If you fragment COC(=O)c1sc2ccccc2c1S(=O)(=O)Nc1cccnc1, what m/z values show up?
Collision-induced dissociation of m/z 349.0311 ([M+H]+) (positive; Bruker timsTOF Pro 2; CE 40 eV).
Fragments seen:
79.0422:15 93.0456:13 94.0533:43 121.0406:67 133.0119:14 141.0128:20 149.0064:19 175.9936:100 191.0171:8 224.0408:9 225.0488:16 235.0328:16 253.0434:55 254.9788:16 317.0057:91 319.0028:14
Ion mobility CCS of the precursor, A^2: 176.4
